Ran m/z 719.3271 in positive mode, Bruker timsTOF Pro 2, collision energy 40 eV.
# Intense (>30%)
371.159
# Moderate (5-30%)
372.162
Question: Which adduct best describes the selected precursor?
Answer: [2M+Na]+
Question: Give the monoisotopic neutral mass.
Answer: 348.1685
Question: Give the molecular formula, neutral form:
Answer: C18H24N2O5
Question: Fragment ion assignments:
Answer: 371.159 C18H24N2NaO5+
